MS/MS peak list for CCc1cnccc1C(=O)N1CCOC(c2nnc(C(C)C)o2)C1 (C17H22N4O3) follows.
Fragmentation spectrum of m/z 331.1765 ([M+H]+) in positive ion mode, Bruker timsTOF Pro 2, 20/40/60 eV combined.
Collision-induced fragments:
mz: 77.038, 78.033, 79.041, 106.065, 107.073, 134.060, 219.113, 331.177
abundance: 4, 6, 5, 54, 21, 68, 17, 100
assignment: C6H5+, C5H4N+, C5H5N+, C7H8N+, C7H9N+, C8H8NO+, C12H15N2O2+, C17H23N4O3+
